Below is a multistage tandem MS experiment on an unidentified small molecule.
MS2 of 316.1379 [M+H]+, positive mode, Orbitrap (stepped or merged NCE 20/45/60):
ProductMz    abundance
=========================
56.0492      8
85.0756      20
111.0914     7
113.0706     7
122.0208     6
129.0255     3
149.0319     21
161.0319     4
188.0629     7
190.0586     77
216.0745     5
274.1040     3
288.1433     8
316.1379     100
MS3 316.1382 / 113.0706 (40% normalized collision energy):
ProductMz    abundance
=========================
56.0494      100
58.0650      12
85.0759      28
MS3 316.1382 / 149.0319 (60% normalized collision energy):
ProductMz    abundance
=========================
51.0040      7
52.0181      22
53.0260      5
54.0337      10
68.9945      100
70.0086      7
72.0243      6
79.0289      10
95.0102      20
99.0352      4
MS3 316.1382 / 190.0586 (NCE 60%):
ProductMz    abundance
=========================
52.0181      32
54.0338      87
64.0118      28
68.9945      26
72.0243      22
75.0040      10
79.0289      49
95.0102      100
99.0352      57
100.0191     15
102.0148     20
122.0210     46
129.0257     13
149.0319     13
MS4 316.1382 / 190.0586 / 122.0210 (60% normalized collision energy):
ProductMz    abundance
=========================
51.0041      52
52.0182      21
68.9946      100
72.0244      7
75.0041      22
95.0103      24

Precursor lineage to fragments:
C13H17F3N5O+, minus C8H8F3N3 gives C5H9N2O+
C13H17F3N5O+, minus C8H13N3O gives C5H4F3N2+
C13H17F3N5O+, minus C6H10N2O gives C7H7F3N3+
1. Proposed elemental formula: C13H16F3N5O
2. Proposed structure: Cc1nc(N2CC(N3CCNC(=O)C3)C2)cc(C(F)(F)F)n1
